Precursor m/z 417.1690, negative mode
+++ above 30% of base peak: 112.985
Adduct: [M+Cl]-
Neutral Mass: 382.2005
Formula: C21H26N4O3
Rdbe: 11
Instrument: Orbitrap ID-X
Collision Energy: 20% (normalized)
